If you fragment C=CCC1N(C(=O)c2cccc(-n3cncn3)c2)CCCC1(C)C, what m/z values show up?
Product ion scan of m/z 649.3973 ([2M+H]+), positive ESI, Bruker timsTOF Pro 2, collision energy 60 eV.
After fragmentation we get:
m/z (Th)	RA (%)
112.1128	10
172.0518	100
189.0779	3
283.1560	50
325.2034	50
CCS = 253.8
